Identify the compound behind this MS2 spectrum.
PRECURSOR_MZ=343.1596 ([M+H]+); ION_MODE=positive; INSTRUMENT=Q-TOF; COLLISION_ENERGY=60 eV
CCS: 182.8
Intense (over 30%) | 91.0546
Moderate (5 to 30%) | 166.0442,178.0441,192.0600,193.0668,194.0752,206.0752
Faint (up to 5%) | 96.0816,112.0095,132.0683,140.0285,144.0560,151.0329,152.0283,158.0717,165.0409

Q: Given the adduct [M+H]+, what is the neutral mass? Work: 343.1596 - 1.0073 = 342.1523 Da.
Candidates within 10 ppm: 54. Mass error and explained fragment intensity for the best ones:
C15H23FN4O2S -0.7 ppm, 100%
C18H22N4OS +2.6 ppm, 98%
C15H20F2N4O3 +5.8 ppm, 98%
C11H19FN10S +7.1 ppm, 98%
C15H23FN4O2S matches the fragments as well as C18H22N4OS; still, the formula is C18H22N4OS (+2.6 ppm, RDBE 10).
Assigned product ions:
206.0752 C10H12N3S+, loss of C8H11NO
194.0752 C9H12N3S+, loss of C9H11NO
192.0600 C9H10N3S+, loss of C9H13NO
178.0441 C8H8N3S+, loss of C10H15NO
166.0442 C7H8N3S+, loss of C11H15NO
152.0283 C6H6N3S+, loss of C12H17NO
132.0683 C8H8N2+, loss of C10H15N2OS
112.0095 C4H4N2S+, loss of C14H19N2O
91.0546 C7H7+, loss of C11H16N4OS; benzyl/tropylium
Name: 2-{1-[6-(benzylsulfanyl)pyrazin-2-yl]piperidin-3-yl}acetamide; Formula: C18H22N4OS; SMILES: NC(=O)CC1CCCN(c2cncc(SCc3ccccc3)n2)C1
